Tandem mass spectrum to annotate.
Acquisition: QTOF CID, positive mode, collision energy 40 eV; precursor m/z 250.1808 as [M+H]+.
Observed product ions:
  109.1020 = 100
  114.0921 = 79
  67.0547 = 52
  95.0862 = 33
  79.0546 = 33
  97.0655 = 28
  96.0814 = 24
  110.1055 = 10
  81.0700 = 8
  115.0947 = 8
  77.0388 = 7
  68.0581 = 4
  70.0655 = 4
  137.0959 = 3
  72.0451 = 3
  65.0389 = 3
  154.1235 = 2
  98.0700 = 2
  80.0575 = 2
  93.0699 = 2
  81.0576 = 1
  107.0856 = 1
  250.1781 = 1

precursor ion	C15H24NO2+
fragments	114.0921 C6H12NO+; 109.1020 C8H13+; 97.0655 C6H9O+; 96.0814 C6H10N+; 95.0862 C7H11+; 81.0700 C6H9+; 79.0546 C6H7+; 67.0547 C5H7+
formula	C15H23NO2
rdbe	5
smiles	O=C(CC1CC2CCC1C2)NC1CC2CCC1O2
name	2-{bicyclo[2.2.1]heptan-2-yl}-N-{7-oxabicyclo[2.2.1]heptan-2-yl}acetamide
